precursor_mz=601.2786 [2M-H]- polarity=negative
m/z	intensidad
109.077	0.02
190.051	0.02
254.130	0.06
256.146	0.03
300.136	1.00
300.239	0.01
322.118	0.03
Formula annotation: C16H19N3O3. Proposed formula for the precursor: C32H37N6O6-. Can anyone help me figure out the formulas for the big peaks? 300.136 C16H18N3O3-, 254.130 C15H16N3O-. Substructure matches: carboxylic acid, amide, benzene ring, pyrazole. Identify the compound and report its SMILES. CC(C)n1ccc(C(=O)Nc2cccc(CCC(=O)O)c2)n1. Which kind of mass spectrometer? Bruker timsTOF Pro 2. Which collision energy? 20/40/60 eV combined. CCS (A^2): 234.4.
